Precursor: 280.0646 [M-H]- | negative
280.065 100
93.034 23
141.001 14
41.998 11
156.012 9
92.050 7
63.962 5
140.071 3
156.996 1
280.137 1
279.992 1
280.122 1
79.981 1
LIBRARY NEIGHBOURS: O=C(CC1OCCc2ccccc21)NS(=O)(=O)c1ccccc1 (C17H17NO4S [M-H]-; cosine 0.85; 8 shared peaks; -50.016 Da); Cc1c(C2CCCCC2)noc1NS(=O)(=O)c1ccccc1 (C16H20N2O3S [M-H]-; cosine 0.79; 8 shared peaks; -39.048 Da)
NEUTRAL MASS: 281.0722
CANDIDATE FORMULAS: C11H17F2NOS2 (-0.3 ppm), C13H15NO4S (-1.1 ppm), C8H15F4NO3S (+3.6 ppm), C14H16FNS2 (+3.8 ppm); 14 CHNOPSFCl formulas within 5 ppm
FORMULA: C13H15NO4S
DIAGNOSTIC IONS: 41.998 = cyanate
SMILES: C1CC2OC1CC2C(=O)NS(=O)(=O)c1ccccc1
INSTRUMENT: Orbitrap ID-X
COLLISION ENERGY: stepped or merged NCE 20/60
